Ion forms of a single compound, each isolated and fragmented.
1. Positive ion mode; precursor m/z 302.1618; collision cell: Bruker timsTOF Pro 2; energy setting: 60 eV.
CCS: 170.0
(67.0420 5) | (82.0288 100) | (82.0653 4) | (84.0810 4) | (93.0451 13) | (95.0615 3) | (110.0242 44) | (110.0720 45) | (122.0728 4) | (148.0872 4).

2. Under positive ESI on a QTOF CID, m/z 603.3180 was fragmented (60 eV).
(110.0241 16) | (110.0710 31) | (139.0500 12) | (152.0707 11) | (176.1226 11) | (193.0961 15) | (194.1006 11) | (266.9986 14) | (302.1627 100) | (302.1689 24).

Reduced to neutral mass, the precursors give 301.1545 from 302.1618 as [M+H]+, 301.1554 from 603.3180 as [2M+H]+.
Formula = C15H19N5O2
Fragments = from the [M+H]+ precursor, 110.0720 C5H8N3+, 110.0242 C5H4NO2+, 93.0451 C5H5N2+, 82.0288 C4H4NO+, 67.0420 C4H5N+
Smiles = Cc1ccc(NC2CCN(C(=O)c3cc(C)no3)CC2)nn1
